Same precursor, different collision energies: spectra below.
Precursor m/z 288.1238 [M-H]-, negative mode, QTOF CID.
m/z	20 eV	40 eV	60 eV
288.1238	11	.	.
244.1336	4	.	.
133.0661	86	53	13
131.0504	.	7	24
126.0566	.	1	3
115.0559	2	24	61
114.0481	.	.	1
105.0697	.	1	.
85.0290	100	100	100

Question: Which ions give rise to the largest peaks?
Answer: 133.0661 C9H9O-, 131.0504 C9H7O-, 115.0559 C9H7-, 85.0290 C4H5O2-
Question: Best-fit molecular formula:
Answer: C16H19NO4
Question: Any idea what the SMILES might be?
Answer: Cc1ccccc1C1CN(C(=O)C2(C(=O)O)CC2)CCO1
